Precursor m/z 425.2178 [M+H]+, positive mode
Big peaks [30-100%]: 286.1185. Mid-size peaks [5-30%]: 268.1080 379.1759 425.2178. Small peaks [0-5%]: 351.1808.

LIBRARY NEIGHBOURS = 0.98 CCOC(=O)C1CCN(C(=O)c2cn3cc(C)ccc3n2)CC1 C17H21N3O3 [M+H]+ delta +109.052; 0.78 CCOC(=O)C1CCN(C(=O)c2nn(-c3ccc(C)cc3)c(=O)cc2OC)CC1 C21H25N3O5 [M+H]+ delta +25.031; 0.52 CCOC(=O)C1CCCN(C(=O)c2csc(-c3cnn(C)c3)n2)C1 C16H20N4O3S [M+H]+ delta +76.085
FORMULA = C23H28N4O4
PRECURSOR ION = C23H29N4O4+
FRAGMENTS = 379.1759 C21H23N4O3+; 351.1808 C20H23N4O2+; 268.1080 C15H14N3O2+
SMILES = CCOC(=O)C1CCCN(C(=O)c2cc3c(=O)n(CC(C)C)c4ccccc4n3n2)C1
NAME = ETHYL 1-[5-(2-METHYLPROPYL)-4-OXO-4H,5H-PYRAZOLO[1,5-A]QUINOXALINE-2-CARBONYL]PIPERIDINE-3-CARBOXYLATE
INSTRUMENT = Orbitrap ID-X
COLLISION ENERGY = 30% (normalized)
